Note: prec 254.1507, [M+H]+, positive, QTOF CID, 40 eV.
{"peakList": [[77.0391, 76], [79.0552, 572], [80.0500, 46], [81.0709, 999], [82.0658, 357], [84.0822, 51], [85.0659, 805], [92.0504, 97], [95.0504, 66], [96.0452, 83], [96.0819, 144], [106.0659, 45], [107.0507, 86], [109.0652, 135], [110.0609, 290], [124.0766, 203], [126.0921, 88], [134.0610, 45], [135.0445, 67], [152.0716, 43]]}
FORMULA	C12H19N3O3
SMILES	CC(C)c1noc(N2CC(C)C(CC(=O)O)C2)n1
